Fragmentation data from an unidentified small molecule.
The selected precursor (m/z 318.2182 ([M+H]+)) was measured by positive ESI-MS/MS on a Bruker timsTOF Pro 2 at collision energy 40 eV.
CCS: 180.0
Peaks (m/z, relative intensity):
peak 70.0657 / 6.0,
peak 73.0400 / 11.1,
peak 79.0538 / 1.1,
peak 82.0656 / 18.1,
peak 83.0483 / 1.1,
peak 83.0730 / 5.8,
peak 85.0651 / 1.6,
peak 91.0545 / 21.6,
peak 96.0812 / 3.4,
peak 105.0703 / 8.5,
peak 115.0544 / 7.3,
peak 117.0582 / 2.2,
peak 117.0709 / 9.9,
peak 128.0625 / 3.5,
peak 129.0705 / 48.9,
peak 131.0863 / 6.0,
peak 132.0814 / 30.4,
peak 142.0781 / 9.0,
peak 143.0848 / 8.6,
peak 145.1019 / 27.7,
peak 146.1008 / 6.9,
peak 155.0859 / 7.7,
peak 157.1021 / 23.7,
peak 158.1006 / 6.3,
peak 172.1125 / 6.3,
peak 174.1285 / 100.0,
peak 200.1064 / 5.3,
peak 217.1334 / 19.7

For [M+H]+ the neutral molecule weighs 318.2182 - 1.0073 = 317.2109.
We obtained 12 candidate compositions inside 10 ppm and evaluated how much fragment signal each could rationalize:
C18H27N3O2 +1.9 ppm, 93%
C8H25F2N9O2 +3.1 ppm, 28%
C11H24FN9O +6.7 ppm, 63%
Formula C18H27N3O2 matches the most product ion signal (+1.9 ppm, 7 rings plus double bonds).
Annotated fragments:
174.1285 C12H16N+, loss of C6H12N2O2
157.1021 C12H13+, loss of C6H15N3O2
145.1019 C11H13+, loss of C7H15N3O2
132.0814 C9H10N+, loss of C9H18N2O2
129.0705 C10H9+, loss of C8H19N3O2
Candidate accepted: C(=O)(NCC1CCCO1)N1CCC(CN)(c2ccccc2)CC1, C18H27N3O2.
